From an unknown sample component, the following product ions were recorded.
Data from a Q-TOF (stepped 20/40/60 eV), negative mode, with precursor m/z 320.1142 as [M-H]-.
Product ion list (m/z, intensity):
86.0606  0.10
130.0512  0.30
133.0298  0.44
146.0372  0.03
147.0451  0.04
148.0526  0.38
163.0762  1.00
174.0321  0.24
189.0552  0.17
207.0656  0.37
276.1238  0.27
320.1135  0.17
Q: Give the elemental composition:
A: C16H19NO6
Q: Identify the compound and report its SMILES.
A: O=C(O)C1COCCN1C(=O)C1COc2cc(OC)ccc2C1
